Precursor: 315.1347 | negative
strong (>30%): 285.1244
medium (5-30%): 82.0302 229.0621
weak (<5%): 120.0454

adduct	[M-H]-
candidate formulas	C9H24N4O6S (+1.0 ppm), C17H20N2O4 (-1.0 ppm), C13H24F3O3P (+1.5 ppm), C9H22ClFN6O3 (-2.0 ppm); 46 CHNOPSFCl formulas within 10 ppm
formula	C17H20N2O4
groups	amide, alcohol, benzene ring
smiles	Cc1onc(CO)c1C(=O)NC1CC(C)(C)Oc2ccccc21
instrument	Bruker timsTOF Pro 2
collision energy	20 eV
ccs	249.1
